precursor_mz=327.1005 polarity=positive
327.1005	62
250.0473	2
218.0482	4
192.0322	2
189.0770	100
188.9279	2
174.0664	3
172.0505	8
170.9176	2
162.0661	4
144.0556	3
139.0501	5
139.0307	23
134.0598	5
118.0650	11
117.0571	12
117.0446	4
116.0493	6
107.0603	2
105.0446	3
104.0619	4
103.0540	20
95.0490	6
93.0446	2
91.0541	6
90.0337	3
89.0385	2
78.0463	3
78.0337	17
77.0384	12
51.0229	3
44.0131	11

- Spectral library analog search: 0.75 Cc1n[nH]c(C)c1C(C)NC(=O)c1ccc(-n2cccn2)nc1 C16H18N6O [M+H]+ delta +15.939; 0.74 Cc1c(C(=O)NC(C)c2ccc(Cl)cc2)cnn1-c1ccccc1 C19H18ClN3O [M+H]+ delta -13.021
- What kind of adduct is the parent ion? [M+H]+
- Which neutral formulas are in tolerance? C13H20ClFO6 (-0.1 ppm), C9H16ClF5N4O (-0.2 ppm), C8H16F5N4O2P (+0.4 ppm), C12H20FO7P (+0.5 ppm), C17H15ClN4O (-0.7 ppm); 37 CHNOPSFCl formulas within 5 ppm
- Determine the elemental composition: C17H15ClN4O
- Annotate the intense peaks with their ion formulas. 189.0770 C9H9N4O+, 139.0307 C8H8Cl+, 118.0650 C8H8N+, 117.0571 C8H7N+, 103.0540 C8H7+, 78.0337 C5H4N+, 77.0384 C6H5+, 44.0131 CH2NO+
- Motif-indicating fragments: 91.0541 = benzyl/tropylium, 77.0384 = phenyl
- Total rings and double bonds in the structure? 12
- Which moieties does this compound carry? amide; benzene ring; pyridine; pyrazole; aryl chloride
- Canonical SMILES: CC(NC(=O)c1ccc(-n2cccn2)nc1)c1ccc(Cl)cc1
- MS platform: Orbitrap ID-X, MSn scans merged into one pseudo-MS2
- CE: merged NCE 20/40/45/60
